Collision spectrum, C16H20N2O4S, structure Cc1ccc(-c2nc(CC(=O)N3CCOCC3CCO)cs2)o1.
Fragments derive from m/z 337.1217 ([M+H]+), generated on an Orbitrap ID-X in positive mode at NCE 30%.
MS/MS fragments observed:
big peaks (above 30% of base peak) at m/z 114.0912	132.1018	178.0322	206.0272	319.1114.
mid-size peaks (5-30%) at m/z 58.0650	86.0599	291.0803.
small peaks (below 5%) at m/z 71.0490	224.0378	337.1193.
